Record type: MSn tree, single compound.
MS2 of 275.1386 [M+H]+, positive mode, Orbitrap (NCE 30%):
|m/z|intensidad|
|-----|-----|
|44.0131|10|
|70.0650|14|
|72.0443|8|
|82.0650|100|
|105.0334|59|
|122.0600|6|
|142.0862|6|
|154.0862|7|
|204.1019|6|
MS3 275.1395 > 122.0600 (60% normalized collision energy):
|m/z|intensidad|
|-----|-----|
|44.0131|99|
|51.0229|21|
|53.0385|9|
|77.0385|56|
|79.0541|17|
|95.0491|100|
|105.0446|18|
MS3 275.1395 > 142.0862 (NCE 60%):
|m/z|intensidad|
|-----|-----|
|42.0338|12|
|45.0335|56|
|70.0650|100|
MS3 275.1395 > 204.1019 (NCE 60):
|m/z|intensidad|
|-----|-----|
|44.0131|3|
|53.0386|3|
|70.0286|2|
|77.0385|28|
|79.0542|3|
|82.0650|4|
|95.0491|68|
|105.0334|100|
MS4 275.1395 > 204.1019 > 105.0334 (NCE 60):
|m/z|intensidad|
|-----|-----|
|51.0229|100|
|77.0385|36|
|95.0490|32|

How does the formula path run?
C15H19N2O3+ -(C8H11NO2)-> C7H8NO+
C15H19N2O3+ -(C8H7NO)-> C7H12NO2+
C15H19N2O3+ -(C3H5NO)-> C12H14NO2+ -(C5H9NO)-> C7H5O+
Predicted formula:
C15H18N2O3
Structure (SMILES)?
CC1OC2(CCN(C(=O)c3ccccc3)CC2)NC1=O
